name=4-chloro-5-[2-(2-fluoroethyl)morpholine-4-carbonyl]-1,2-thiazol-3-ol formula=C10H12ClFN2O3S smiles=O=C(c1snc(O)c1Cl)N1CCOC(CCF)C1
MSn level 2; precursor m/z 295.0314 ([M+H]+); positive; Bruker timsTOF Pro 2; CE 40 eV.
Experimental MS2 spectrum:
90.941(8) / 118.936(7) / 134.098(4) / 161.942(100) / 205.968(3)
CCS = 159.0
